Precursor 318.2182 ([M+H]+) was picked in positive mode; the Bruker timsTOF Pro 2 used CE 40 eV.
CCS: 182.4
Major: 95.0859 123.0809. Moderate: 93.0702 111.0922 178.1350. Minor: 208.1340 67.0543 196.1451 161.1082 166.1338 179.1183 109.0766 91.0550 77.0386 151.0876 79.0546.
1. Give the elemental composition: C18H27N3O2
2. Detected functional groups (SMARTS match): amide; pyrazole
3. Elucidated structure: Cc1nn(C)c(C)c1C1OCCC1NC(=O)C1=CCCCCC1
